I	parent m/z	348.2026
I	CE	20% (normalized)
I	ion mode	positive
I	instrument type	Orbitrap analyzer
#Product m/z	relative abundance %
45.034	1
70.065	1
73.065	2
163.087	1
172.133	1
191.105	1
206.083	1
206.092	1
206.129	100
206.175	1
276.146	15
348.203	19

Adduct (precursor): [M+H]+. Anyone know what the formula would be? C17H25N5O3. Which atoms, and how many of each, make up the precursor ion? C17H26N5O3+. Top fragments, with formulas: 276.146 C13H18N5O2+, 206.129 C11H16N3O+. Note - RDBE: 8. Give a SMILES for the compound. CCOC(C)c1noc(CN2CCN(c3cncc(OC)c3)CC2)n1.
